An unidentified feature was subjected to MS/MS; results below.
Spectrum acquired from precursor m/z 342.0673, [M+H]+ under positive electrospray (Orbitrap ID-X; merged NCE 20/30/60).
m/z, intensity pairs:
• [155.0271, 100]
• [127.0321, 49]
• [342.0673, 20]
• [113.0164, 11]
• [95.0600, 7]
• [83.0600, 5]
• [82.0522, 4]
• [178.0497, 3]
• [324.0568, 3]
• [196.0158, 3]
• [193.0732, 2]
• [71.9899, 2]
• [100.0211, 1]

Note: [M+H]+ assumed; M = 342.0673 - 1.0073 = 341.0600 Da.
Of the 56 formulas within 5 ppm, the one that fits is C14H16ClN3O3S (-0.2 ppm, RDBE 8).
Key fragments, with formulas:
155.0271 C6H7N2OS+, loss of C8H10ClNO2
127.0321 C5H7N2S+, loss of C9H10ClNO3
113.0164 C4H5N2S+, loss of C10H12ClNO3
83.0600 C4H7N2+, loss of C10H10ClNO3S
82.0522 C4H6N2+, loss of C10H11ClNO3S
Explained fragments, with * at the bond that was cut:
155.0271 *C(=O)CSc1nccn1C
127.0321 *CSc1nccn1C
113.0164 *Sc1nccn1C
83.0600 *c1nccn1C
The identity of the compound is c1(Cl)cc(NC(=O)CSc2nccn2C)c(OC)cc1OC, formula C14H16ClN3O3S.
